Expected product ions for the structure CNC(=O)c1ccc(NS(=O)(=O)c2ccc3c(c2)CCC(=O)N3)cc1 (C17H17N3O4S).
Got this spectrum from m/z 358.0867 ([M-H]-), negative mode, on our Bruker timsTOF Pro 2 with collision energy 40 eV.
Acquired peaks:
[92.051 58 C6H6N- | 146.061 30 C9H8NO- | 148.065 154 C8H8N2O- | 149.072 398 C8H9N2O- | 162.056 41 | 210.023 33 C9H8NO3S- | 235.088 58 | 237.104 399 | 292.110 22 | 294.125 303 | 301.065 161 C15H13N2O3S- | 358.087 999 C17H16N3O4S-]
